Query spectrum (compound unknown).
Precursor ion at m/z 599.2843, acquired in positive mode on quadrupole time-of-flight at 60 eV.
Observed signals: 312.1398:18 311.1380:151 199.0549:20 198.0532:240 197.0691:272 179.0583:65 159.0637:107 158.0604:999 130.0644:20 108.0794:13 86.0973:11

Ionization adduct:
[2M+Na]+
Determine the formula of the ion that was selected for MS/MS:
C32H40N4NaO6+
What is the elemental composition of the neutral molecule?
C16H20N2O3
Structure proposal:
CCCC(C)(NC(=O)c1cn(C)c2ccccc12)C(=O)O
